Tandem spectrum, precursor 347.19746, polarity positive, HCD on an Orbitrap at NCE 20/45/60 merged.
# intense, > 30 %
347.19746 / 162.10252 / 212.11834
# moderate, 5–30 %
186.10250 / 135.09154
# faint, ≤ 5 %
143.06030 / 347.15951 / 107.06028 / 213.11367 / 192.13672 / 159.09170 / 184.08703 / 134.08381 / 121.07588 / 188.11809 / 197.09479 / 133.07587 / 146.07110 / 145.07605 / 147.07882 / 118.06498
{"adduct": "[M+H]+", "formula": "C20H22N6", "smiles": "C1CCc2c1ncnc2N1CCN(c2nc3ccccc3nc2C)CC1"}
